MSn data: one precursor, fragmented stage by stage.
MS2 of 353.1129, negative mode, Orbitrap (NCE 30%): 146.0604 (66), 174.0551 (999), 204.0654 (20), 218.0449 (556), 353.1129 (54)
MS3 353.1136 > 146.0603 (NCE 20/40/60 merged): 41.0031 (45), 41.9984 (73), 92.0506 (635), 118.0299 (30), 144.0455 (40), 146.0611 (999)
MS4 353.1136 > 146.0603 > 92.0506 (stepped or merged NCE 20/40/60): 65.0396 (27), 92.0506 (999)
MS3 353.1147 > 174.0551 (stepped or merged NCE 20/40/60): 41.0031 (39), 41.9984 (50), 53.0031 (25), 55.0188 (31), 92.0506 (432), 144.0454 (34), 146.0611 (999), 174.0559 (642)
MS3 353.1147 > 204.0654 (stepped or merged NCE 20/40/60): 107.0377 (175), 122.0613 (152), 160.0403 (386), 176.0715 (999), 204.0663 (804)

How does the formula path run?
C19H17N2O5- -(C10H9NO4)-> C9H8NO- -(C3H2O)-> C6H6N-
C19H17N2O5- -(C9H9NO3)-> C10H8NO2-
C19H17N2O5- -(C8H7NO2)-> C11H10NO3-
{"adduct": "[M-H]-", "formula": "C19H18N2O5", "smiles": "COc1cccc(N2CC(C(=O)Nc3cccc(C(=O)O)c3)CC2=O)c1"}
